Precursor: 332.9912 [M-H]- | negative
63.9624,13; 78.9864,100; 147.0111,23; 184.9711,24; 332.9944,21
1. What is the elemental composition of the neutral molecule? C11H15BrN2O3S
2. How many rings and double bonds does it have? 5
3. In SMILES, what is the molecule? Cc1nc(NC(=O)CCCS(C)(=O)=O)ccc1Br
4. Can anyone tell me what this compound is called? N-(5-bromo-6-methylpyridin-2-yl)-4-methanesulfonylbutanamide
5. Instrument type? Bruker timsTOF Pro 2
6. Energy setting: 20 eV
7. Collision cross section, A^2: 166.1
